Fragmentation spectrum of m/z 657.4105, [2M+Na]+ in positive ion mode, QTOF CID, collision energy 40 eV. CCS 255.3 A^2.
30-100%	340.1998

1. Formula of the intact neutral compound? C18H27N3O2
2. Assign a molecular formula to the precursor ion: C36H54N6NaO4+
